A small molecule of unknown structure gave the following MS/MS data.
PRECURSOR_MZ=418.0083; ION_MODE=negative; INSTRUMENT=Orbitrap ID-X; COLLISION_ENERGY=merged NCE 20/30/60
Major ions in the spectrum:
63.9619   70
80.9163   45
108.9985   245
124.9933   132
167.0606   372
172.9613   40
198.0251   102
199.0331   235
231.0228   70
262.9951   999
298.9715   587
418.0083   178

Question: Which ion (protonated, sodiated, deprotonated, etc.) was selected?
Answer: [M-H]-
Question: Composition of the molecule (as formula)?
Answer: C18H14ClN3O3S2
Question: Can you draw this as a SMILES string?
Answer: O=C(Nc1ccccc1)NS(=O)(=O)c1cnccc1Sc1ccccc1Cl
